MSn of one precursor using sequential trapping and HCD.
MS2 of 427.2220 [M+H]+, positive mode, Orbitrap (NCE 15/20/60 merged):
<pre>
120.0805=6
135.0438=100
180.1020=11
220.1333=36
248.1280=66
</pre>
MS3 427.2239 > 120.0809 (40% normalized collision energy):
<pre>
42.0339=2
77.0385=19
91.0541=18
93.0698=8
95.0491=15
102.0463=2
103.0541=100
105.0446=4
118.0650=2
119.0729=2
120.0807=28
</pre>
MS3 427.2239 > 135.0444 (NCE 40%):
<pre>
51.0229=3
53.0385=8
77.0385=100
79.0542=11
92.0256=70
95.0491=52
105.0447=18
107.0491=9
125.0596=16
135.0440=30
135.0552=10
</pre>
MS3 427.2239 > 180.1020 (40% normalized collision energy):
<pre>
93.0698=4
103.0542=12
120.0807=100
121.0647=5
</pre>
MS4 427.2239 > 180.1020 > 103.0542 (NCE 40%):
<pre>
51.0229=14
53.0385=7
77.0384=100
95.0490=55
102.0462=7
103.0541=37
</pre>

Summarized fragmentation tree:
C24H31N2O5+ -(C16H21NO5)-> C8H10N+
C24H31N2O5+ -(C16H24N2O3)-> C8H7O2+
C24H31N2O5+ -(C14H17NO3)-> C10H14NO2+ -(C2H7NO2)-> C8H7+
formula: C24H30N2O5
smiles: COC(=O)C(Cc1ccccc1)NC(=O)C(CC(C)C)NC(=O)c1ccc(OC)cc1
